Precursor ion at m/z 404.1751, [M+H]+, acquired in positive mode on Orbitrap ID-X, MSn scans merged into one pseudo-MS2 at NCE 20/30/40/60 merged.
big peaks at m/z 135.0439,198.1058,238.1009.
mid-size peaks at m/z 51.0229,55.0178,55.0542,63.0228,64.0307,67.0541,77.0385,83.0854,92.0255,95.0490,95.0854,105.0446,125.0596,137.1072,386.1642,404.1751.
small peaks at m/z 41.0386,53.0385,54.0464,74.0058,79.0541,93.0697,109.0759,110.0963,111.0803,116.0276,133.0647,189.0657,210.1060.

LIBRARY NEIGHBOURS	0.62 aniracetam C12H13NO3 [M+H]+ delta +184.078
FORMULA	C19H25N5O3S
FRAGMENTS	238.1009 C11H16N3OS+; 198.1058 C9H16N3S+; 135.0439 C8H7O2+; 95.0490 C6H7O+; 92.0255 C6H4O+; 83.0854 C6H11+; 63.0228 C5H3+; 55.0542 C4H7+
DIAGNOSTIC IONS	135.0439 = methylenedioxybenzyl or methoxybenzoyl; 77.0385 = phenyl
GROUPS	amide; methoxy; thioether; benzene ring
SMILES	COc1ccc(C(=O)NNC(=O)CSc2nnc(C3CCCCC3)n2C)cc1
